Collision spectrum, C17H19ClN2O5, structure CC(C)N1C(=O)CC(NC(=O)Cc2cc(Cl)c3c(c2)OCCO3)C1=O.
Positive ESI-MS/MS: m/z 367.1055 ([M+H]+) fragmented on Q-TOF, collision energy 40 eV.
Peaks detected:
183.0218 100 C9H8ClO2+
115.0504 19 C4H7N2O2+
157.0978 16 C7H13N2O2+
97.0398 10 C4H5N2O+
155.0275 6 C8H8ClO+
98.0226 5 C4H4NO2+
157.0048 4 C7H6ClO2+
140.0689 3
129.1028 2 C6H13N2O+
